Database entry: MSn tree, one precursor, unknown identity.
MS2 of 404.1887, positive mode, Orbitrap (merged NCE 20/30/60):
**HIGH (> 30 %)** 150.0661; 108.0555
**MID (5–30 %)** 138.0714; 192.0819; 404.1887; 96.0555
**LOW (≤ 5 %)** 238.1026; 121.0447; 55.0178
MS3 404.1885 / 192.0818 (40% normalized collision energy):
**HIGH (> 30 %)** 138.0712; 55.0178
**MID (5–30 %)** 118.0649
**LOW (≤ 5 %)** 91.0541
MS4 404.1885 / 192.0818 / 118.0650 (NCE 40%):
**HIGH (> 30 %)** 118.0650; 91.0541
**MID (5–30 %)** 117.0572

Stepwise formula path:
C23H23FN5O+, minus C12H12N4 gives C11H11FNO+, minus C3H3FO gives C8H8N+
- What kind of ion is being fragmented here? [M+H]+
- So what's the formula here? C23H22FN5O
- Connectivity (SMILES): O=C(CCNc1ncccn1)NCC(c1ccc(F)cc1)c1c[nH]c2ccccc12
